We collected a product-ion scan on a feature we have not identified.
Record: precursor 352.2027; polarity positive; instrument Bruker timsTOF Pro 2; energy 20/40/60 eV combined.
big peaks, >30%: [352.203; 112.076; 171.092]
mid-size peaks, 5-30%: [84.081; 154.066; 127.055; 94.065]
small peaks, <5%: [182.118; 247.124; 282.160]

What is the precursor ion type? [M+H]+. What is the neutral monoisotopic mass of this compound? 351.1947. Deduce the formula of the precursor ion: C21H26N3O2+. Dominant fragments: 182.118 C10H16NO2+; 171.092 C11H11N2+; 154.066 C11H8N+; 112.076 C6H10NO+; 94.065 C6H8N+; 84.081 C5H10N+. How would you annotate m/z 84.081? C5H10N+. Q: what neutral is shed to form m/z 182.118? C11H10N2. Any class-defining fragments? 84.081 = tetrahydropyridinium (piperidine type). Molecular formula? C21H25N3O2. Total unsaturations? 11. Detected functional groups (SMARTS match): amide, benzene ring, pyridine, piperidine. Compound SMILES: CC(C)C(=O)N1CCC(C(=O)Nc2ncccc2-c2ccccc2)CC1.
